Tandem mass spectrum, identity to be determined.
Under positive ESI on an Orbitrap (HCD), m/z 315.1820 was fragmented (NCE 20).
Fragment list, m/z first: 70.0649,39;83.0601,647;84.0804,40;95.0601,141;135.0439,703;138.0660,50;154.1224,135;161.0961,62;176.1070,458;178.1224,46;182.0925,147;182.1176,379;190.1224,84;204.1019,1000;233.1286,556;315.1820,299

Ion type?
[M+H]+
Enter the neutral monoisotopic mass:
314.1743
Precursor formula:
C17H23N4O2+
Note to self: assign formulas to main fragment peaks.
233.1286 C13H17N2O2+; 204.1019 C12H14NO2+; 178.1224 C11H16NO+; 176.1070 C11H14NO+; 161.0961 C11H13O+; 138.0660 C6H8N3O+; 95.0601 C5H7N2+; 83.0601 C4H7N2+
State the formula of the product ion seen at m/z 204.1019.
C12H14NO2+
Anyone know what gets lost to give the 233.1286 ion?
C4H6N2
Anything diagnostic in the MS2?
70.0649 = pyrrolinium (proline/pyrrolidine immonium)
What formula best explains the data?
C17H22N4O2
How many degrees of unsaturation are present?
9
Can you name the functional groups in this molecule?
methoxy, urea, benzene ring, pyrrolidine, pyrazole
Output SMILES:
COc1cccc(C2CCCN2C(=O)NCc2cnn(C)c2)c1
